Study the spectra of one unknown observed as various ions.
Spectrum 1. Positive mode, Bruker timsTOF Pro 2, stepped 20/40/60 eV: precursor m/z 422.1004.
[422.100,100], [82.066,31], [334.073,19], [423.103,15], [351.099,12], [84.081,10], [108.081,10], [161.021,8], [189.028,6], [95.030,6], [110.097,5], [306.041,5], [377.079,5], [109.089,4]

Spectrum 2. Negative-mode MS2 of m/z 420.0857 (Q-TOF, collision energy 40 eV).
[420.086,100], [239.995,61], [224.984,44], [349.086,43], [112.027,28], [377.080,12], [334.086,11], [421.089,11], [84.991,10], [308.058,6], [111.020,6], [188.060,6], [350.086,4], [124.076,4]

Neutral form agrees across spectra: 421.0931 from 422.1004 as [M+H]+, 421.0930 from 420.0857 as [M-H]-.
- Write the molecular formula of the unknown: C16H18F3N3O5S
- Write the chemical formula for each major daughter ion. from the [M-H]- precursor, 377.080 C15H16F3N2O4S-, 334.086 C15H16N3O4S-, 239.995 C7H5F3NO3S-, 224.984 C7H4F3O3S-, 84.991 CF3O-
- Candidate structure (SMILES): CC1(C2CCN(S(=O)(=O)c3cccc(OC(F)(F)F)c3)CC2)NC(=O)NC1=O
